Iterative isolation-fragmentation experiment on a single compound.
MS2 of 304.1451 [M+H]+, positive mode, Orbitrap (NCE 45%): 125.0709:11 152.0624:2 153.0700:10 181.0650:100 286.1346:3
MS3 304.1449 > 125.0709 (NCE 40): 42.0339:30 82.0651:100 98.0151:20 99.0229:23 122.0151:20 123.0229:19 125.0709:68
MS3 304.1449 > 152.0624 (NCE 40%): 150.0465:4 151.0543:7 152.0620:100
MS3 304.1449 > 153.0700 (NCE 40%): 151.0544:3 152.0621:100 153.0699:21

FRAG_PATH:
C19H18N3O+ -(C7H10N3O)-> C12H8+
C19H18N3O+ -(C7H9N3O)-> C12H9+
Determine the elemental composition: C19H17N3O
Please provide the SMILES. Cc1cc(C)nc(NC(=O)c2ccc(-c3ccccc3)cc2)n1
Name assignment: N-(4,6-dimethyl-2-pyrimidinyl)[1,1'-biphenyl]-4-carboxamide
